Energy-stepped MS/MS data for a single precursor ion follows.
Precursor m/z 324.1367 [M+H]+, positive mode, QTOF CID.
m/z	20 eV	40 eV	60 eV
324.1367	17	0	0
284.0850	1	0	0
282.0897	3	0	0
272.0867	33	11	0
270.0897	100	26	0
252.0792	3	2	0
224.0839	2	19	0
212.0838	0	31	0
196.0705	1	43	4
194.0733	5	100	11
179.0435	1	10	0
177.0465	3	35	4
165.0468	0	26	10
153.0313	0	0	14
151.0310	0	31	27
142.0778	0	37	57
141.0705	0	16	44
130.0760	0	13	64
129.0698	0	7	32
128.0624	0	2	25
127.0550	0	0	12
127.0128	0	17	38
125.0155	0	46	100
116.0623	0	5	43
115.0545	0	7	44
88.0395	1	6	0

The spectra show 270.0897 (C13H17ClNO3+) as the strongest signal at low energy, with 125.0155 (C7H6Cl+) taking its place at high energy.
fragments: 270.0897 C13H17ClNO3+, 224.0839 C12H15ClNO+, 212.0838 C11H15ClNO+, 194.0733 C11H13ClN+, 177.0465 C11H10Cl+, 165.0468 C10H10Cl+, 151.0310 C9H8Cl+, 142.0778 C11H10+
formula: C17H22ClNO3
name: 1-[(3R,4S)-3-(4-chlorophenyl)-4-(hydroxymethyl)pyrrolidin-1-yl]-2-(cyclopropylmethoxy)ethan-1-one
smiles: O=C(COCC1CC1)N1CC(CO)C(c2ccc(Cl)cc2)C1
